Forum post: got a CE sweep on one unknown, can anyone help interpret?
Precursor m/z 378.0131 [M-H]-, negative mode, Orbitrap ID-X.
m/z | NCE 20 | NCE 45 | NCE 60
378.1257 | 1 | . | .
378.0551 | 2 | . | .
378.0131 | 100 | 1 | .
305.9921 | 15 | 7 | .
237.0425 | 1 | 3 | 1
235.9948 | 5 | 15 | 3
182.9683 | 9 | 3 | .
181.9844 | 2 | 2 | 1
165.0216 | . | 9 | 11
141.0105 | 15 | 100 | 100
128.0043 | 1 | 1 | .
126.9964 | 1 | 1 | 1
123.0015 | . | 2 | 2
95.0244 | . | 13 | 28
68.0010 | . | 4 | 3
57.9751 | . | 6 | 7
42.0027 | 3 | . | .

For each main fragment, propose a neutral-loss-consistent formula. 305.9921 C13H9ClN3S2-
What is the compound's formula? C16H14ClN3O2S2
What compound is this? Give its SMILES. Cc1cc(Cl)ccc1OC(C)C(=O)Nc1nnc(-c2cccs2)s1
